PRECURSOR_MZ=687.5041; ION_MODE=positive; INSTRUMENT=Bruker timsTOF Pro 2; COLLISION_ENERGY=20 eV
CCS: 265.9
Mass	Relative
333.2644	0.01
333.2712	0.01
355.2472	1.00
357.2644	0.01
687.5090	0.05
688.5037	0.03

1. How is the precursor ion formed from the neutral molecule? [2M+Na]+
2. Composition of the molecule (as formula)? C19H32N4O
